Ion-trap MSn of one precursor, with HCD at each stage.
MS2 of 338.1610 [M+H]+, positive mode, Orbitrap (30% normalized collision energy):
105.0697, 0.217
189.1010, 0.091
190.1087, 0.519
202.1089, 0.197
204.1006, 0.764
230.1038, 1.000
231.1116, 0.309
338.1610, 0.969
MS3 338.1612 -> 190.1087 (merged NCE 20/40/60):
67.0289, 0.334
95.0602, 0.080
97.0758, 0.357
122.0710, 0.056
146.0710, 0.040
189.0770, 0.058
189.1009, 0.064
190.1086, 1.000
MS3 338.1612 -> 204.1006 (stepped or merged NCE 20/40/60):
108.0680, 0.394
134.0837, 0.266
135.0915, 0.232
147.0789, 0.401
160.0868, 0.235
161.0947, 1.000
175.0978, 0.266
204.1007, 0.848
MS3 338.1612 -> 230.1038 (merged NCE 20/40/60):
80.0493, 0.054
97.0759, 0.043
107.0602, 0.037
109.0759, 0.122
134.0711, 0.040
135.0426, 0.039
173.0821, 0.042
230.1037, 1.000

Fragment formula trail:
C18H20N5O2+ -(C9H8O2)-> C9H12N5+
C18H20N5O2+ -(C7H8O)-> C11H12N5O+
FORMULA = C18H19N5O2
SMILES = c1(C)ccccc1OCC(=O)Nc1cc(-n2nc(C)cc2C)ncn1
